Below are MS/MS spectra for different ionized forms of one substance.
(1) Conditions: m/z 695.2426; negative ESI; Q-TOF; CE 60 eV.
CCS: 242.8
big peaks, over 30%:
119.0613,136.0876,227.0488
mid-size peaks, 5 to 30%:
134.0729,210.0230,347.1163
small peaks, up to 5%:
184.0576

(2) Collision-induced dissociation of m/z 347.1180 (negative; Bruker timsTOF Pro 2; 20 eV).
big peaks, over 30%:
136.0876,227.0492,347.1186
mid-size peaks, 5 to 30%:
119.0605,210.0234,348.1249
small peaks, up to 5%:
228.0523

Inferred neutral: 348.1249 from 695.2426 as [2M-H]-, 348.1253 from 347.1180 as [M-H]-
Question: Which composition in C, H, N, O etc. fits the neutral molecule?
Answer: C16H20N4O3S
Question: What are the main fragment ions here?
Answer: from the [2M-H]- precursor, 210.0230 C9H8NO3S-; 136.0876 C7H10N3-; 134.0729 C7H8N3-; 119.0613 C7H7N2-
Question: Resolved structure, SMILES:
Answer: CS(=O)(=O)c1ccc(CNC(=O)NC2CCCc3cn[nH]c32)cc1
Question: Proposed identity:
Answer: 1-[(4-methanesulfonylphenyl)methyl]-3-(4,5,6,7-tetrahydro-1H-indazol-7-yl)urea
